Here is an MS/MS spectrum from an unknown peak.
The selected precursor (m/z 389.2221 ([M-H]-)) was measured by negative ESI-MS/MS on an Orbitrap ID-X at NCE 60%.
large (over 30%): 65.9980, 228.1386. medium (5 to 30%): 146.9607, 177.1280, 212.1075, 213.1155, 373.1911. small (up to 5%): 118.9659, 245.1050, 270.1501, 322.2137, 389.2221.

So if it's [M-H]-, the molecule itself is 389.2221 + 1.0073 = 390.2294 Da.
Mass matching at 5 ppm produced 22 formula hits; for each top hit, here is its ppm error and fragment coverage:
C18H27FN8O +0.5 ppm, 89%
C17H34N4O4S -1.8 ppm, 42%
C25H30N2O2 -3.5 ppm, 93%
C16H32FN6O2P -3.7 ppm, 43%
C17H32ClFN6O -4.2 ppm, 43%
Final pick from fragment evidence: C25H30N2O2, at -3.5 ppm, RDBE 12.
How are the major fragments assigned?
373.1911 C24H25N2O2-, loss of CH4
228.1386 C15H18NO-, loss of C10H11NO
213.1155 C14H15NO-, loss of C11H14NO
212.1075 C14H14NO-, loss of C11H15NO
177.1280 C12H17O-, loss of C13H12N2O
Fragments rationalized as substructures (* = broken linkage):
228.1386 *C(C#N)=Cc1cc(C(C)C)c(O)c(C(C)C)c1
177.1280 *c1cc(C(C)C)c(O)c(C(C)C)c1
Chemical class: Cinnamic acids and derivatives / Hydroxycinnamic acids and derivatives
Best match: CC(C)c1cc(C=C(C#N)C(=O)NCCCc2ccccc2)cc(C(C)C)c1O [C25H30N2O2]
